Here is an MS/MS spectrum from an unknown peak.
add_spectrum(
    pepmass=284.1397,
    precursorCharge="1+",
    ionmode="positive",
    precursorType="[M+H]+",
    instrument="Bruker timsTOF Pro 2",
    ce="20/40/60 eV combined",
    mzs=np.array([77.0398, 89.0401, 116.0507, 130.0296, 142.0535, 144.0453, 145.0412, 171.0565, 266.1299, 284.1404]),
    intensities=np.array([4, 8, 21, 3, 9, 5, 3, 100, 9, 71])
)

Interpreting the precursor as [M+H]+ gives M = 284.1397 - 1.0073, i.e. 283.1324 Da.
We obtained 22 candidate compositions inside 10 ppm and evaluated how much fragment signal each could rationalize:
C16H17N3O2 +1.2 ppm, 100%
C14H22NO3P -4.6 ppm, 95%
C9H14FN9O +6.7 ppm, 100%
Tied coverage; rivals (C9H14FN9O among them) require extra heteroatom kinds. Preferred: C16H17N3O2, +1.2 ppm, RDBE 10.
The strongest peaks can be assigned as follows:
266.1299 C16H16N3O+, loss of water (H2O)
171.0565 C10H7N2O+, loss of C6H11NO
145.0412 C8H5N2O+, loss of C8H13NO
142.0535 C9H6N2+, loss of C7H12NO2
77.0398 C6H5+, loss of C10H13N3O2; phenyl
Parts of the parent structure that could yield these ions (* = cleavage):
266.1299 *C1CN(C(=O)c2ccnn2-c2ccccc2)CC12CC2
171.0565 *C(=O)c1ccnn1-c1ccccc1
142.0535 *c1ccnn1-c1ccccc1
77.0398 *c1ccccc1
With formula C16H17N3O2, the structure that explains the spectrum is O=C(c1ccnn1-c1ccccc1)N1CC(O)C2(CC2)C1.
